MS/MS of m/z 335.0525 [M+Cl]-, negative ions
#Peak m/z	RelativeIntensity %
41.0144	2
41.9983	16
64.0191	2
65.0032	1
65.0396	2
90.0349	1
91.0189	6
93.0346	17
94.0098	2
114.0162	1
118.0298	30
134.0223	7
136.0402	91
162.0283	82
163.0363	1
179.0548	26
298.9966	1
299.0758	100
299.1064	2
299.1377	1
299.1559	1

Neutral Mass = 300.0834
Formula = C12H11F3N4O2
Precursor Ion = C12H11ClF3N4O2-
Smiles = CC(NC(=O)c1ccccc1O)c1nc(C(F)(F)F)n[nH]1
Instrument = Orbitrap ID-X, MSn scans merged into one pseudo-MS2
Collision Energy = merged NCE 15/20/40/60
